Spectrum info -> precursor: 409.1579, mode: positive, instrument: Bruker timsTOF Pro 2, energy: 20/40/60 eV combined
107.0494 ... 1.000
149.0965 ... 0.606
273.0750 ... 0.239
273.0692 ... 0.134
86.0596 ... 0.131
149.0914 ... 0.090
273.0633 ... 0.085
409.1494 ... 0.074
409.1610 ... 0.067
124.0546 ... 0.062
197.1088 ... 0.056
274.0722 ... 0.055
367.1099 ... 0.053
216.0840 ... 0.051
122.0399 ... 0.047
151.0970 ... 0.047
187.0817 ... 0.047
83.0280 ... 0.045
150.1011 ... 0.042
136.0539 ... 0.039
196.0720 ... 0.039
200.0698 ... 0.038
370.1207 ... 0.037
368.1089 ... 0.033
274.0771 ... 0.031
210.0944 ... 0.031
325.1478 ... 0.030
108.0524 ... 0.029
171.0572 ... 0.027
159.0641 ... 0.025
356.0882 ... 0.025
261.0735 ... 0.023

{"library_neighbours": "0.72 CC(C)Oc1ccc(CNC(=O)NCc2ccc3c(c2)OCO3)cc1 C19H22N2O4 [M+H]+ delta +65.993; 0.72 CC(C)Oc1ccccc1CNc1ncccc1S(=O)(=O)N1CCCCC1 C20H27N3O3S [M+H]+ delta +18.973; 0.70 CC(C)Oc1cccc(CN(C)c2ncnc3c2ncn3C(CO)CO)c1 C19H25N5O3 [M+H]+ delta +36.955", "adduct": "[M+H]+", "formula": "C20H25FN2O4S", "precursor_ion": "C20H26FN2O4S+", "fragments": "273.0692 C14H13N2O2S+; 149.0965 C10H13O+; 107.0494 C7H7O+", "smiles": "CCCOc1ccc(CNc2ccc(F)c(S(=O)(=O)N3CCOCC3)c2)cc1", "name": "4-fluoro-3-(morpholine-4-sulfonyl)-N-[(4-propoxyphenyl)methyl]aniline"}
